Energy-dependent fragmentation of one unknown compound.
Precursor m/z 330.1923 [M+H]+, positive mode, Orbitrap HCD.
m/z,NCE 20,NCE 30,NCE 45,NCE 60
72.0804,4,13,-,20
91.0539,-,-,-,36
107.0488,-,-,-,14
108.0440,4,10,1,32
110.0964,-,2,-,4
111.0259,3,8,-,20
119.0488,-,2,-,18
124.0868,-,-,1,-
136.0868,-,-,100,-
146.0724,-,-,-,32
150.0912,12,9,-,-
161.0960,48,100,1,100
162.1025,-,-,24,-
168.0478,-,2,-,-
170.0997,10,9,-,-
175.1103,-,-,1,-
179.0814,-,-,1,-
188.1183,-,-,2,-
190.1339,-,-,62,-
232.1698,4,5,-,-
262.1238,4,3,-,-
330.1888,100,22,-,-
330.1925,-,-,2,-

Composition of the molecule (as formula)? C17H23N5O2. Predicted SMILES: CCc1cnc(N2CCC(N3CC(=O)N(C4CC4)C3=O)CC2)nc1.
